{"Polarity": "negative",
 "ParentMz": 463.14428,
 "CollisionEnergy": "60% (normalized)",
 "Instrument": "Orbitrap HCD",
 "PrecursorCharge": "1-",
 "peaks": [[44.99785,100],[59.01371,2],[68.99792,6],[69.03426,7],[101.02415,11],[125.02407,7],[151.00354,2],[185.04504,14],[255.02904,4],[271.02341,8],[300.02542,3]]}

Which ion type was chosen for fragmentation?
[M+HCOO]-
Formulas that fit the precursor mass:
C14H26Cl2F2N6O2 (-0.4 ppm), C12H27N4O10P (-1.0 ppm), C18H26O11 (-3.4 ppm); 89 CHNOPSFCl formulas within 5 ppm
Write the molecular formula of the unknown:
C18H26O11
Name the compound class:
Terpene glycosides
What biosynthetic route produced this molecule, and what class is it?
Terpenoids; Monoterpenoids; Secoiridoid monoterpenoids
Key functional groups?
ester, alcohol, methoxy, glycoside
Inferred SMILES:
CC=C1C(OC2OC(CO)C(O)C(O)C2O)OC=C(C(=O)OC)C1CC(=O)OC
What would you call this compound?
oleoside dimethyl ester
Known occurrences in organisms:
Fraxinus excelsior, Ligustrum lucidum, among others
